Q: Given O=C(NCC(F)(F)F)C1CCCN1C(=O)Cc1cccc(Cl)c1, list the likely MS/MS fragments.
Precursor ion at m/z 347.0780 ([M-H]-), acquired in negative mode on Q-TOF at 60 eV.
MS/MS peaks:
65.9989:8 68.9958:100 86.0041:10 98.0238:3 107.0626:5 108.0451:3 125.0711:3 135.0572:10 135.0622:2 150.9951:6 155.0619:2 175.0690:29 195.0746:24
Ion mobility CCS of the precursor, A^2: 175.7
